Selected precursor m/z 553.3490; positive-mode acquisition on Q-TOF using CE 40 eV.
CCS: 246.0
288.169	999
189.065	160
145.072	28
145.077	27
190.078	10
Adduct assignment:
[2M+Na]+
What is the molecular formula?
C14H23N3O2
In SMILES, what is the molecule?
c1(C(=O)NC(CO)CC(C)C)cc(N(C)C)ccn1
